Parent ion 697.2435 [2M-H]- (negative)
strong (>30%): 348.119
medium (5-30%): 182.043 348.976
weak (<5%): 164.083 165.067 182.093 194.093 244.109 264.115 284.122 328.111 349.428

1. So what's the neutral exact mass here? 349.1249
2. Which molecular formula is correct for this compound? C14H18F3N3O4
3. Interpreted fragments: 182.093 C8H12N3O2-; 182.043 C6H7F3NO2-; 164.083 C8H10N3O-
4. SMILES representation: CC(C)c1noc(CCC(=O)N2CC(C(=O)O)C(C(F)(F)F)C2)n1
5. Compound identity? (3S,4S)-1-{3-[3-(propan-2-yl)-1,2,4-oxadiazol-5-yl]propanoyl}-4-(trifluoromethyl)pyrrolidine-3-carboxylic acid
6. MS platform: Bruker timsTOF Pro 2
7. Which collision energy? stepped 20/40/60 eV
8. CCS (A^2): 248.7
